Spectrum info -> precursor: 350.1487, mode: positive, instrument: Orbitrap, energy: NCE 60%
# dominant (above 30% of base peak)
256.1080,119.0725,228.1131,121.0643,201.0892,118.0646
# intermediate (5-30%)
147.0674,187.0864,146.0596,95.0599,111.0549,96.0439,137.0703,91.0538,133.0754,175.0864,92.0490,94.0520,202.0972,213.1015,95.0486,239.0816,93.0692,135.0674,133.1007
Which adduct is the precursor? [M+H]+. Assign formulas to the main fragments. 256.1080 C14H14N3O2+; 228.1131 C13H14N3O+; 119.0725 C8H9N+. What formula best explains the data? C20H19N3O3. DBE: 13. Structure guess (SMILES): Cc1ccc(Oc2ccc(NC(=O)C(C)Oc3ccccc3)cc2)nn1.
